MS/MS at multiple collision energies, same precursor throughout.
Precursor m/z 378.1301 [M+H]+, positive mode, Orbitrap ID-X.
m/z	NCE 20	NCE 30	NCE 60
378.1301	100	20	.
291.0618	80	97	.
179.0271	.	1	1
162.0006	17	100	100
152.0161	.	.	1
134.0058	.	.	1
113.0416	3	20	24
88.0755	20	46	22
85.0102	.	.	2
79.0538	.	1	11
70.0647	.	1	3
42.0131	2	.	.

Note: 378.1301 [C18H24N3O2S2+] is the top peak at low CE, replaced by 162.0006 [C8H4NOS+] once the energy is high.
Formula	C18H23N3O2S2
Smiles	O=C(NCC1(N2CCOCC2)CCSCC1)c1ccc2ncsc2c1
